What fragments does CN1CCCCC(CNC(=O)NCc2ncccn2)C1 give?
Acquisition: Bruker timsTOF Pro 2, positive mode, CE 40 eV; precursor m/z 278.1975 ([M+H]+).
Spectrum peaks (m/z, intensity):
93.0454 38
95.0860 33
110.0719 97
110.0967 27
124.1126 137
126.1282 241
136.0510 70
169.1340 999
